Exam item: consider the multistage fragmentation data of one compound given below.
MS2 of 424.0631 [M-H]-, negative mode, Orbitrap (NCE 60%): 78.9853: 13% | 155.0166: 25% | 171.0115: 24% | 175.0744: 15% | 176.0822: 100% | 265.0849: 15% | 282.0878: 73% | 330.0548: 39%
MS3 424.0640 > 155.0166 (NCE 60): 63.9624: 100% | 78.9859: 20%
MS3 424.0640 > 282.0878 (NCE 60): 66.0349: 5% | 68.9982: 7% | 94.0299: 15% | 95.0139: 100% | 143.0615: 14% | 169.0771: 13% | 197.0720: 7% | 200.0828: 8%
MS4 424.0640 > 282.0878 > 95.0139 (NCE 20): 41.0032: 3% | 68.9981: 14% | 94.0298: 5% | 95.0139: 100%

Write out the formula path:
C17H18N3O6S2- -(C10H11N3O4S)-> C7H7O2S-
formula	C17H19N3O6S2
smiles	c1(S(C)(=O)=O)ccc(OC)c(S(=O)(=O)Nc2ccc3c(c2)CN(C)C(=O)N3)c1
